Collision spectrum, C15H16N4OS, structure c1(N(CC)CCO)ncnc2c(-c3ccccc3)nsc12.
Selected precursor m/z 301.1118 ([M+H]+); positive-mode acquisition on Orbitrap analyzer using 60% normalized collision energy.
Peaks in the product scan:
30-100% at m/z 139.0199, 152.0276, 202.0435, 212.0279, 228.0591, 229.0545, 241.0545, 242.0622, 257.0857.
5-30% at m/z 104.0495, 126.0120, 132.0682, 154.0433, 167.0512, 187.0326, 255.0701.
